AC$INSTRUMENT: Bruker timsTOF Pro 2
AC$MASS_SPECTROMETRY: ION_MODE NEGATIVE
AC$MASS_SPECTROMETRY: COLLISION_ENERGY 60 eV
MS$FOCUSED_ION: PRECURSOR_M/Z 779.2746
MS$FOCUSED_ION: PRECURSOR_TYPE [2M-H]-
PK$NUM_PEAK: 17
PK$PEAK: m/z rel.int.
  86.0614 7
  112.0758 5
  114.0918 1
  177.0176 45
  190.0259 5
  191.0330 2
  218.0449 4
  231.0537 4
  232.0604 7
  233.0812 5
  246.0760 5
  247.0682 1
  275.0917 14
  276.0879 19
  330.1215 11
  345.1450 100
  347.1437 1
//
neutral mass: 390.1413
formula: C20H23FN2O3S
precursor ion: C40H45F2N4O6S2-
fragments: 246.0760 C14H13FNS-; 232.0604 C13H11FNS-; 112.0758 C6H10NO-; 86.0614 C4H8NO-
smiles: CC(C)(C(=O)O)C(=O)N1CCN(Cc2ccc(-c3cccc(F)c3)s2)CC1
